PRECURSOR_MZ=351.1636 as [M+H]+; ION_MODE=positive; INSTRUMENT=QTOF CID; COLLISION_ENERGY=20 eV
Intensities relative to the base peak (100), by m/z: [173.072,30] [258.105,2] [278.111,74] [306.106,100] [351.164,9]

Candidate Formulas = C17H20F2N4O2 (+2.5 ppm), C13H25F3O7 (+3.1 ppm), C16H24F2O6 (+6.4 ppm), C12H18F4N8 (-7.8 ppm); 57 CHNOPSFCl formulas within 10 ppm
Formula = C17H20F2N4O2
Fragments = 306.106 C15H14F2N3O2+, 278.111 C14H14F2N3O+, 173.072 C7H10FN2O2+
Neutral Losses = C2H7N (dimethylamine or ethylamine) to 306.106
Smiles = Cc1nc2cc(C(=O)NC3(C(=O)N(C)C)CC(F)(F)C3)ccc2n1C
